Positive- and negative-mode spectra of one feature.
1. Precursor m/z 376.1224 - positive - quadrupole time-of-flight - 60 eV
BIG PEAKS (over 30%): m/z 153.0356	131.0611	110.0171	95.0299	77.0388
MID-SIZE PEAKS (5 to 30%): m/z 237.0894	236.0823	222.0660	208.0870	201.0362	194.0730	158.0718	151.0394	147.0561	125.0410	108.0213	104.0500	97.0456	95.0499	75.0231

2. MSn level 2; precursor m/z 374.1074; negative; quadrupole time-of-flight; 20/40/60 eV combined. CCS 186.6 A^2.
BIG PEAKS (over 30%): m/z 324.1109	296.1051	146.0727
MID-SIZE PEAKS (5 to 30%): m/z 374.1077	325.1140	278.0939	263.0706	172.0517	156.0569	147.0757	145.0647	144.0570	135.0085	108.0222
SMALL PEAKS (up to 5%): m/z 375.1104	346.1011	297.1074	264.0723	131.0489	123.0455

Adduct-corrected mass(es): 375.1151 from 376.1224 as [M+H]+; 375.1147 from 374.1074 as [M-H]-.
FORMULA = C17H15F2N5O3
FRAGMENTS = from the [M-H]- precursor, 324.1109 C16H14N5O3-, 144.0570 C8H6N3-, 123.0455 C7H7O2-
SMILES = N(C(=O)c1ccc(OC)cc1OC(F)F)c1cc(-n2cnnn2)ccc1C
NAME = 2-(difluoromethoxy)-4-methoxy-N-[2-methyl-5-(1H-1,2,3,4-tetrazol-1-yl)phenyl]benzamide
